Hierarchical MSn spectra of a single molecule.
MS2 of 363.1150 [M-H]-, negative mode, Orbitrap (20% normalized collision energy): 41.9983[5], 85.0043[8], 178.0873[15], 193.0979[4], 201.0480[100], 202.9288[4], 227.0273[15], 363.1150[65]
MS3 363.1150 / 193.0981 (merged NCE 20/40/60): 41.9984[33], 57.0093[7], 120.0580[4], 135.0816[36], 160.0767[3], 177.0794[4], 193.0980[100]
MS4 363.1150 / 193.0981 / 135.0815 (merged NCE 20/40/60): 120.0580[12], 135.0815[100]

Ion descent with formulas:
C18H17F2N2O4-, minus C8H4F2O2 gives C10H13N2O2-, minus CH2N2O gives C9H11O-
Elemental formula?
C18H18F2N2O4
Chemical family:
Benzene and substituted derivatives / Phenylacetamides
Please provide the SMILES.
CCc1c(C(=O)NNC(=O)C(O)c2cc(F)cc(F)c2)ccc(O)c1C
